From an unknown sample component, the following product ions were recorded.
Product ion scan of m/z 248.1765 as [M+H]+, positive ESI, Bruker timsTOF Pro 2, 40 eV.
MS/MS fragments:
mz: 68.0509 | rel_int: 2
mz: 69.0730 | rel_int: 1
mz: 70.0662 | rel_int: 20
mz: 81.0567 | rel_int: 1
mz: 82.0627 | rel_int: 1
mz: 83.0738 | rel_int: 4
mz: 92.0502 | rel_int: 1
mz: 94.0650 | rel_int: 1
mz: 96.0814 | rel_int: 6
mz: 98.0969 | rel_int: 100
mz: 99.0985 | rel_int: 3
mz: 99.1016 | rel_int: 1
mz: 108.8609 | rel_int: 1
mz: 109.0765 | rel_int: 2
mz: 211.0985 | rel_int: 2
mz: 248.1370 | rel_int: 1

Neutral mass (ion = [M+H]+): 248.1765 - 1.0073 = 247.1692 Da.
Taking C14H21N3O from the 5 candidates at 10 ppm (+3.1 ppm error, RDBE 6).
Diagnostic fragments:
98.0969 C6H12N+, loss of C8H10N2O
96.0814 C6H10N+, loss of C8H12N2O
83.0738 C5H9N+, loss of C9H13N2O
70.0662 C4H8N+, loss of C10H14N2O
Substructures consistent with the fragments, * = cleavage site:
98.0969 *C1CCN(C)CC1
96.0814 *C1CCN(C)CC1
83.0738 *C1CCN(*)CC1
The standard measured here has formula C14H21N3O and structure CC(=O)Nc1ccccc1NC1CCN(C)CC1.
